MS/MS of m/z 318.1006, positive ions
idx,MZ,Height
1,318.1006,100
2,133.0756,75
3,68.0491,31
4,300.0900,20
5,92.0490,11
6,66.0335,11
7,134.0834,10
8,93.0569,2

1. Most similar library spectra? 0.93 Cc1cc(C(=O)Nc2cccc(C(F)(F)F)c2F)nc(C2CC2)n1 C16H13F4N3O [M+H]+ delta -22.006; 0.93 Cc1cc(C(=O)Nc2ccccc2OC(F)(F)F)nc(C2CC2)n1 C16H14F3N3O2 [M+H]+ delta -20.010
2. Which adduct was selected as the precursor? [M+H]+
3. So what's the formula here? C16H16ClN3O2
4. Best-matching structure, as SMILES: c1(NC(=O)c2cc(C)nc(C3CC3)n2)ccc(OC)c(Cl)c1
5. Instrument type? Orbitrap ID-X
6. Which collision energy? stepped or merged NCE 20/45/60
